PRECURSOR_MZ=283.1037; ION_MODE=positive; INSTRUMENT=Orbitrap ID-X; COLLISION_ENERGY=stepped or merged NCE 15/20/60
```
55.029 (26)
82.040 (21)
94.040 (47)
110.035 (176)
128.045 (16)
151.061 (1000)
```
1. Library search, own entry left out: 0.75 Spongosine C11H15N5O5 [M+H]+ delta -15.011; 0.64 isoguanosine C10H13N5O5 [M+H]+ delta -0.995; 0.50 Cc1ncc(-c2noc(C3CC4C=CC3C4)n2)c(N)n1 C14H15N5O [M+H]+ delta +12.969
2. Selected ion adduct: [M+H]+
3. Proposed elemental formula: C11H14N4O5
4. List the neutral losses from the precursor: C5H8O4 (an anhydropentose) to 151.061
5. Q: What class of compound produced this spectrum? Nucleosides, nucleotides, and analogues / Purine nucleosides
6. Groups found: alcohol; imidazole; pyrimidine
7. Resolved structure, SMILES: Cn1cnc2c(ncn2C2OC(CO)C(O)C2O)c1=O
8. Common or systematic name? 1-Methylinosine
